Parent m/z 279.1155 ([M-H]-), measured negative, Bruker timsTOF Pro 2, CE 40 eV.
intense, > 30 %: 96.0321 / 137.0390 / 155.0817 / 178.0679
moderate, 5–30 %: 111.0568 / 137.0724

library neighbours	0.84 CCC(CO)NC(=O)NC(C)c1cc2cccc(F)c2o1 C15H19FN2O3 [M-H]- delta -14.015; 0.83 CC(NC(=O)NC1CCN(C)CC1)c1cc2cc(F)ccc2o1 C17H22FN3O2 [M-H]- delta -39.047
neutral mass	280.1223
candidate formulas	C14H17FN2O3 (+1.6 ppm), C12H22FO4P (-4.3 ppm), C14H17F5 (-8.1 ppm); 24 CHNOPSFCl formulas within 10 ppm
formula	C14H17FN2O3
fragments	178.0679 C10H9FNO-, 111.0568 C5H7N2O-
rdbe	7
name	1-[1-(7-fluoro-1-benzofuran-2-yl)ethyl]-3-[(2R)-2-hydroxypropyl]urea
smiles	CC(O)CNC(=O)NC(C)c1cc2cccc(F)c2o1
